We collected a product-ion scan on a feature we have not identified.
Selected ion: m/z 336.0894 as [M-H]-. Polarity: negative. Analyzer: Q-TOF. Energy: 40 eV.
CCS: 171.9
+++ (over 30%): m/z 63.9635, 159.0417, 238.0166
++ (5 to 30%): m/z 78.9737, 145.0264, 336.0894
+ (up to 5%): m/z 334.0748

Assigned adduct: [M-H]-. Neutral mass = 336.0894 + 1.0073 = 337.0967 Da.
Taking C14H18F3NO3S from the 79 candidates at 10 ppm (+2.2 ppm error, RDBE 5).
Peak-by-peak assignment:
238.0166 C8H7F3NO2S-, loss of C6H10O
159.0417 C8H6F3-, loss of C6H11NO3S
145.0264 C7H4F3-, loss of C7H13NO3S
78.9737 HNO2S-, loss of C14H16F3O
63.9635 O2S-, loss of C14H17F3NO
Each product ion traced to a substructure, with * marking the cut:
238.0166 *NS(=O)(=O)Cc1cccc(C(F)(F)F)c1
159.0417 *Cc1cccc(C(F)(F)F)c1
145.0264 *c1cccc(C(F)(F)F)c1
78.9737 *NS(*)(=O)=O
Answer: C14H18F3NO3S, O=S(=O)(Cc1cccc(C(F)(F)F)c1)NC1CCCCC1O
